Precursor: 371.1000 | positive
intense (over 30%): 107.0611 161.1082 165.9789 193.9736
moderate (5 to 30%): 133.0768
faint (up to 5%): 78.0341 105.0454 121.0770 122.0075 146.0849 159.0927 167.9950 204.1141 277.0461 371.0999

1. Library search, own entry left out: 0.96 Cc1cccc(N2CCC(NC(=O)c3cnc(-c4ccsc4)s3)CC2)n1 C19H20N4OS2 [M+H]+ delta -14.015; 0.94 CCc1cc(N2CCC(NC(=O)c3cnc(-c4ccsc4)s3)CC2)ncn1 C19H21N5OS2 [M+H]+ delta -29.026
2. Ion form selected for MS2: [M+H]+
3. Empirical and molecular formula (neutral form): C18H18N4OS2
4. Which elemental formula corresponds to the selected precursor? C18H19N4OS2+
5. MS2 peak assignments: 193.9736 C8H4NOS2+, 167.9950 C7H6NS2+, 165.9789 C7H4NS2+, 161.1082 C10H13N2+, 133.0768 C8H9N2+, 107.0611 C6H7N2+, 78.0341 C5H4N+
6. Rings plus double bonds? 12
7. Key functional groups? amide, pyridine, piperidine, thiophene, thiazole
8. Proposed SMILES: O=C(NC1CCN(c2ccccn2)CC1)c1cnc(-c2ccsc2)s1
9. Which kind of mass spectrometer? Bruker timsTOF Pro 2
10. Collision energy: 40 eV
11. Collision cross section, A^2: 192.9
